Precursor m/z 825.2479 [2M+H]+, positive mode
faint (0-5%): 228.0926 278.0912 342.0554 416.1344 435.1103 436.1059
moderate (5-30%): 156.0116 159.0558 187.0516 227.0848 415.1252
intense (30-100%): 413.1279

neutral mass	412.1205
formula	C20H20N4O4S
fragments	413.1279 C20H21N4O4S+, 227.0848 C10H15N2O2S+, 159.0558 C9H7N2O+, 156.0116 C6H6NO2S+
smiles	O=C(Cc1n[nH]c(=O)c2ccccc12)Nc1ccc(S(=O)(=O)N2CCCC2)cc1
name	2-(4-oxo-3,4-dihydrophthalazin-1-yl)-N-[4-(pyrrolidine-1-sulfonyl)phenyl]acetamide
instrument	Bruker timsTOF Pro 2
collision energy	stepped 20/40/60 eV
ccs	273.9
